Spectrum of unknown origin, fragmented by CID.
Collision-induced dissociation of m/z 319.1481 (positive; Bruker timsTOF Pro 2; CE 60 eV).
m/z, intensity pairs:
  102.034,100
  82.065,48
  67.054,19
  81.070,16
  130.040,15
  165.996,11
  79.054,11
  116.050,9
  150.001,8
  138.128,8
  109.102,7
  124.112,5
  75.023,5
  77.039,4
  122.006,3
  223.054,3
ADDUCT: [M+H]+
NEUTRAL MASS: 318.1402
FRAGMENTS: 102.034 C7H4N+, 82.065 C5H8N+, 67.054 C5H7+
DIAGNOSTIC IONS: 77.039 = phenyl
FORMULA: C17H22N2O2S
GROUPS: tertiary amine; nitrile; benzene ring; pyrrolidine
SMILES: N#Cc1ccc(S(=O)(=O)CCN2CCC3CCCCC32)cc1
